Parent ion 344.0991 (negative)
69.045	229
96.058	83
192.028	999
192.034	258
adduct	[M-H]-
formula	C16H16FN5OS
fragments	192.028 C10H7FNS-
groups	amide, benzene ring, thiazole, aryl fluoride
smiles	CCn1cnnc1CNC(=O)c1cnc(Cc2ccc(F)cc2)s1
instrument	Bruker timsTOF Pro 2
collision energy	40 eV
ccs	186.5
